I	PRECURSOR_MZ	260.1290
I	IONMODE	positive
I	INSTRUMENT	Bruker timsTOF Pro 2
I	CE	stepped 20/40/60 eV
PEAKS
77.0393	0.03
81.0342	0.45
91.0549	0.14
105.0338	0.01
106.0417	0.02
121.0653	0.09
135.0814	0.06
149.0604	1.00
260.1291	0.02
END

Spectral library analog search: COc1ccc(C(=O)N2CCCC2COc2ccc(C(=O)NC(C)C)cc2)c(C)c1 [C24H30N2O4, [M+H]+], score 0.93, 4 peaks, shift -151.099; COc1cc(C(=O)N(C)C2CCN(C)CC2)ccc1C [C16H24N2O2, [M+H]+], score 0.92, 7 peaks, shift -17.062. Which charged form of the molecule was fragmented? [M+H]+. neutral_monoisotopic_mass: 259.1208. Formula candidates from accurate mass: C10H20F3NOS (-0.2 ppm), C6H19FN5O3P (+3.0 ppm), C15H17NO3 (+3.4 ppm), C13H19F2NS (+4.2 ppm), C9H19F2NO5 (-5.4 ppm); 14 CHNOPSFCl formulas within 10 ppm. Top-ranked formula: C15H17NO3. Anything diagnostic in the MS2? 77.0393 = phenyl. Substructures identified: amide, methoxy, benzene ring, furan. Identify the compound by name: N-[(furan-2-yl)methyl]-3-methoxy-N,4-dimethylbenzamide. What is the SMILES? COc1cc(C(=O)N(C)Cc2ccco2)ccc1C.
